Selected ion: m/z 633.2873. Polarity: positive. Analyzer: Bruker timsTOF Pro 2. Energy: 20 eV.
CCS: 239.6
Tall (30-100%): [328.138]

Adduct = [2M+Na]+
Formula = C14H19N5O3
